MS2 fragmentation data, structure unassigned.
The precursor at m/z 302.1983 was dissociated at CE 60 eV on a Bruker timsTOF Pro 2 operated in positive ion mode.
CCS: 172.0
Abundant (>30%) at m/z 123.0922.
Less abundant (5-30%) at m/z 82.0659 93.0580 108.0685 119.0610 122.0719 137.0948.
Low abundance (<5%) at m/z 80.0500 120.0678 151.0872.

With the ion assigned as [M+H]+, the free molecule has mass 302.1983 - 1.0073 = 301.1910.
Tolerance 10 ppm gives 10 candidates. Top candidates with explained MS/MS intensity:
C13H24FN5O2 -1.3 ppm, 95%
C16H23N5O +2.5 ppm, 100%
C14H28N3O2P -3.0 ppm, 95%
The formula C16H23N5O best accounts for the observed fragments, at +2.5 ppm and RDBE 8.
Fragments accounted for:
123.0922 C7H11N2+, loss of C9H13N3O
120.0678 C7H8N2+, loss of C9H16N3O
119.0610 C7H7N2+, loss of C9H17N3O
108.0685 C6H8N2+, loss of C10H16N3O
93.0580 C6H7N+, loss of C10H17N4O
Substructure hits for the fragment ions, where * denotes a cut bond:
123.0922 *Cc1c(C)nn(C)c1C
120.0678 *c1cccnc1N(C)C
119.0610 *c1cccnc1N(C)C
108.0685 *c1c(C)nn(C)c1C
The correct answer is N-[2-(dimethylamino)pyridin-3-yl]-N-methyl-2-(1,3,5-trimethyl-1H-pyrazol-4-yl)acetamide, C16H23N5O, SMILES Cc1nn(C)c(C)c1CC(=O)N(C)c1cccnc1N(C)C.
